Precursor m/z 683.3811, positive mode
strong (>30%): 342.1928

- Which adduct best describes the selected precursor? [2M+H]+
- Exact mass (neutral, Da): 341.1852
- What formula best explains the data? C18H23N5O2
- Instrument: Bruker timsTOF Pro 2
- Energy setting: 40 eV
- Collision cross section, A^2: 253.2
